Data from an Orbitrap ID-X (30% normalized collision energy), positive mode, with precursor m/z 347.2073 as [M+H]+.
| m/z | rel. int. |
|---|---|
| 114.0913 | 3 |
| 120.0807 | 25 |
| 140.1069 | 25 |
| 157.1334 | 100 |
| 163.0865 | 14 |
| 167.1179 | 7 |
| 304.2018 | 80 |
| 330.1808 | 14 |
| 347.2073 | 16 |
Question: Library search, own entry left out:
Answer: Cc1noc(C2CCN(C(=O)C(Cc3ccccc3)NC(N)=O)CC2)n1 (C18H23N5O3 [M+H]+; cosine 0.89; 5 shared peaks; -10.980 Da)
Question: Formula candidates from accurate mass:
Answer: C18H26N4O3 (-1.3 ppm), C10H28ClFN8O2 (-2.2 ppm), C13H26F4N4O2 (+2.4 ppm), C11H23FN10O2 (+3.1 ppm), C15H27FN4O4 (-4.7 ppm); 16 CHNOPSFCl formulas within 5 ppm
Question: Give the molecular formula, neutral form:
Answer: C18H26N4O3
Question: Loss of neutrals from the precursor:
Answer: H3N (ammonia) to 330.1808; CHNO (isocyanic acid) to 304.2018
Question: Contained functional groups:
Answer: amide; tertiary amine; urea; benzene ring; morpholine; pyrrolidine
Question: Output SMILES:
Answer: NC(=O)NC(Cc1ccccc1)C(=O)NCC1CN2CCCC2CO1
